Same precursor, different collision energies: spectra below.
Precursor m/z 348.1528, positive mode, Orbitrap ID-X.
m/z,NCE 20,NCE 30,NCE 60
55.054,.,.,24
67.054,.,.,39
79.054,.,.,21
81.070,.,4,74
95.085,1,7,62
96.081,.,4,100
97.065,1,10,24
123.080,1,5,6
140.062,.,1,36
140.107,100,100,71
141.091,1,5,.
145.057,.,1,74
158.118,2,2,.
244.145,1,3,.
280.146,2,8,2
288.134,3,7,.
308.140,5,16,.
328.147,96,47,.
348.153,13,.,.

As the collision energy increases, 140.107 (C8H14NO+) gives way to 96.081 (C6H10N+) as the dominant ion.
{"adduct": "[M+H]+", "fragments": "328.147 C15H20F2N3O3+; 308.140 C15H19FN3O3+; 145.057 C6H7F2N2+; 140.107 C8H14NO+; 97.065 C6H9O+; 96.081 C6H10N+; 95.085 C7H11+; 81.070 C6H9+", "formula": "C15H20F3N3O3", "smiles": "Cn1cc(CC(=O)N2CCCC(CCC(=O)O)C2)c(C(F)(F)F)n1"}
